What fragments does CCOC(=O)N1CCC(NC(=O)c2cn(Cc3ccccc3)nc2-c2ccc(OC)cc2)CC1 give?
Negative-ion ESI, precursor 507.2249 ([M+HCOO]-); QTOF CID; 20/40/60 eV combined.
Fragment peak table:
BEGIN PEAKS
462.2262 3 = C26H30N4O4-
461.2188 100 = C26H29N4O4-
263.1185 32 = C17H15N2O-
248.0945 11
130.0665 12
129.0354 11
END PEAKS
